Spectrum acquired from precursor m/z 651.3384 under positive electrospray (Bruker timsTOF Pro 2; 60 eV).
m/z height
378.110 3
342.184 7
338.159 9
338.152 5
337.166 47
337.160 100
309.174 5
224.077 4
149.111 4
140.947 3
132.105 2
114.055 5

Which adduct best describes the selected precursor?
[2M+Na]+
Best-fit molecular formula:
C17H22N4O2
Translate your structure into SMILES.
Cc1ccc(-n2nnc(C(=O)N3CCOCC3)c2C(C)C)cc1
